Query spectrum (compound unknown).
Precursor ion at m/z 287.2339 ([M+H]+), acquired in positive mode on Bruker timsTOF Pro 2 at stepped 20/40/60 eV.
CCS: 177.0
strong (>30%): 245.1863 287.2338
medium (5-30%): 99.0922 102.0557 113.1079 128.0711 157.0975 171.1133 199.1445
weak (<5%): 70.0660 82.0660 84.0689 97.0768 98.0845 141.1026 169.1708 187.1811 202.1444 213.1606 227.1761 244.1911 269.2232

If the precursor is [M+H]+, then M = 287.2339 - 1.0073 = 286.2266 Da.
Note: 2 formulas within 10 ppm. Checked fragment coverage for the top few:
C15H30N2O3 +3.4 ppm, 96%
C13H27FN6 -5.2 ppm, 17%
m/z 157.0975: C7H13N2O2+ (C15H30N2O3); unassigned (C13H27FN6).
The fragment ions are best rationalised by C15H30N2O3 (delta +3.4 ppm, RDBE 2).
What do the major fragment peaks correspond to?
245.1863 C12H25N2O3+, loss of propene (C3H6)
171.1133 C8H15N2O2+, loss of C7H16O
157.0975 C7H13N2O2+, loss of C8H18O
128.0711 C6H10NO2+, loss of C9H21NO
99.0922 C5H11N2+, loss of C10H20O3
Structural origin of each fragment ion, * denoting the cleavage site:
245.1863 *OCC(=O)N1CCN(CC(O)C(C)(C)C)CC1
99.0922 *CN1CCN(*)CC1
Top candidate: 1-[4-(2-hydroxy-3,3-dimethylbutyl)piperazin-1-yl]-2-(propan-2-yloxy)ethan-1-one, C15H30N2O3, SMILES CC(C)OCC(=O)N1CCN(CC(O)C(C)(C)C)CC1
